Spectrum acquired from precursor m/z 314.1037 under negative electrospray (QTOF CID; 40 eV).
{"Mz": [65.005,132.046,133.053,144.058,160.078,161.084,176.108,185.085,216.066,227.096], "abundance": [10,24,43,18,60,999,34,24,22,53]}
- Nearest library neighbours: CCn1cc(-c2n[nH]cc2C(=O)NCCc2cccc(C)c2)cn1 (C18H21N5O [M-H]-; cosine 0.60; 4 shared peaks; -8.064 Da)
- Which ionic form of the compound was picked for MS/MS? [M-H]-
- From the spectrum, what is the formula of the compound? C17H17NO5
- formula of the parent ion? C17H16NO5-
- Major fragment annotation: 161.084 C10H11NO-, 160.078 C10H10NO-, 133.053 C8H7NO-
- RDB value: 10
- Annotated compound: 5-(7-methoxy-2,3,4,5-tetrahydro-1H-1-benzazepine-1-carbonyl)furan-3-carboxylic acid
- Candidate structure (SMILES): COc1ccc2c(c1)CCCCN2C(=O)c1cc(C(=O)O)co1
